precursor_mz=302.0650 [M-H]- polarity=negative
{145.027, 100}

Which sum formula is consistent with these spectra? C13H12F3NO4. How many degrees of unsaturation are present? 7. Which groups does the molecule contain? carboxylic acid, amide, benzene ring, morpholine, trifluoromethyl. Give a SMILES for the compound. C1(C(=O)O)CN(C(=O)c2ccccc2C(F)(F)F)CCO1. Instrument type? Bruker timsTOF Pro 2. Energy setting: 40 eV. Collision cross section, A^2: 159.9.
